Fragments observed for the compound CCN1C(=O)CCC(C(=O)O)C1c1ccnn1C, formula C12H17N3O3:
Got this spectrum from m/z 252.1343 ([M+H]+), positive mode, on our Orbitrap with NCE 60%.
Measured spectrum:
80.049 ... 24
83.060 ... 40
92.049 ... 27
94.065 ... 24
121.076 ... 37
133.076 ... 26
145.040 ... 19
147.055 ... 100
